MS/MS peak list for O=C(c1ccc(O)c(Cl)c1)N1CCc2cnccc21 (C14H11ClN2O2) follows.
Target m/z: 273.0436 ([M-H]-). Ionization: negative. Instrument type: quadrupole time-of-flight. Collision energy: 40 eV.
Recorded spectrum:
(92.050,0.05) <C6H6N->, (117.046,0.86) <C7H5N2->, (119.062,1.00) <C7H7N2->, (124.980,0.02) <C6H2ClO->, (125.988,0.10) <C6H3ClO->, (154.991,0.11) <C7H4ClO2->
